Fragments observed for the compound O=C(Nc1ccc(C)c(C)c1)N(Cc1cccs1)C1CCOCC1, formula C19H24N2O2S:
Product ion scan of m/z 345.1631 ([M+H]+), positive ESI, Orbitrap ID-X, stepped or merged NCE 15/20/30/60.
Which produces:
<mass_to_charge>70.0648 97.0103 102.0910 114.0910 119.0488 134.0961 218.0998 345.1626</mass_to_charge>
<RelativeIntensity>0.20 1.00 0.29 0.19 0.03 0.12 0.11 0.17</RelativeIntensity>
<label>"C4H8N+" "C5H5S+" "C5H12NO+" "C6H12NO+" "C8H7O+" "" "" "C19H25N2O2S+"</label>
